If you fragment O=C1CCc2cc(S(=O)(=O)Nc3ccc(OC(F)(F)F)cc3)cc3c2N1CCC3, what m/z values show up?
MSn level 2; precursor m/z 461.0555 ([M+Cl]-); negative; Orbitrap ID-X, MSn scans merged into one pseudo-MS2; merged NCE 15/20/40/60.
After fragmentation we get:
Big peaks (>30%)	425.079 [C19H16F3N2O4S-] 250.054 [C12H12NO3S-] 186.092 [C12H12NO-] 84.990 [CF3O-]
Mid-size peaks (5-30%)	356.083 [C18H16N2O4S-] 176.033 [C7H5F3NO-] 175.025
Small peaks (<5%)	361.117 202.087 184.077 [C12H10NO-] 174.056 110.041
